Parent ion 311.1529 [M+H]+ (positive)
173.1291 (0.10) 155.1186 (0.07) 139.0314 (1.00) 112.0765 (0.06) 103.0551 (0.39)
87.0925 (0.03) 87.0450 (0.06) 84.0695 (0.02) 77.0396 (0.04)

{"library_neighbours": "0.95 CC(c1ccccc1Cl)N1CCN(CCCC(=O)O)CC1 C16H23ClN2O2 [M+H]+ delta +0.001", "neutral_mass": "310.1448", "formula": "C16H23ClN2O2", "diagnostic_ions": "77.0396 = phenyl", "smiles": "C1CN(CCCC(=O)O)CCN1C(C)c1ccc(Cl)cc1", "instrument": "Bruker timsTOF Pro 2", "collision_energy": "40 eV", "ccs": "177.6"}
